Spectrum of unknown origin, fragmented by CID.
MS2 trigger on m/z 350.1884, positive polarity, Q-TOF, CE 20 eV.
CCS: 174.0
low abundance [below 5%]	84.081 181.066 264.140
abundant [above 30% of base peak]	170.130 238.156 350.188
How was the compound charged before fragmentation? [M+H]+. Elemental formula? C18H24FN3O3. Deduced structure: C(COc1ccc(F)cc1)CC(=O)N1CCCC(N2CCNC2=O)C1.
